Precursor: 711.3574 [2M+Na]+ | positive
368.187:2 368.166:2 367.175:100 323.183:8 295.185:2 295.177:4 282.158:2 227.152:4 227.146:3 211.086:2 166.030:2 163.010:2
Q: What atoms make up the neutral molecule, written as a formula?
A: C18H24N4O3
Q: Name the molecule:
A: 3-[2-(4-benzyl-2-methyl-1,4-diazepan-1-yl)-2-oxoethyl]-5-methyl-2,3-dihydro-1,3,4-oxadiazol-2-one
Q: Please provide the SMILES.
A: Cc1nn(CC(=O)N2CCCN(Cc3ccccc3)CC2C)c(=O)o1
Q: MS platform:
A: Bruker timsTOF Pro 2
Q: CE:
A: 60 eV
Q: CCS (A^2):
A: 258.2
